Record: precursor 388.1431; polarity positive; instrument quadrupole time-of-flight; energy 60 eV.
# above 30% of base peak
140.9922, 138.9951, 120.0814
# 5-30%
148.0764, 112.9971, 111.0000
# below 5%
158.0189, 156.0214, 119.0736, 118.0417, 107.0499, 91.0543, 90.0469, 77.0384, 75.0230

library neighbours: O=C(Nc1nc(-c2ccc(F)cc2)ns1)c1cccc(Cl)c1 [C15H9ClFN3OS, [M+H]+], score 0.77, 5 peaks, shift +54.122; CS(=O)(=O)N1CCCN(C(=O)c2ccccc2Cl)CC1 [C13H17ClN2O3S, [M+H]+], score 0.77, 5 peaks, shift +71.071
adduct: [M+H]+
formula: C20H22ClN3O3
fragments: 138.9951 C7H4ClO+; 120.0814 C8H10N+; 111.0000 C6H4Cl+
rdbe: 11
groups: amide, benzene ring, aryl chloride
smiles: c1cccc(Cl)c1C(=O)NCCC(=O)N(C)Cc1ccc(C(=O)NC)cc1
name: 4-({3-[(2-chlorophenyl)formamido]-N-methylpropanamido}methyl)-N-methylbenzamide
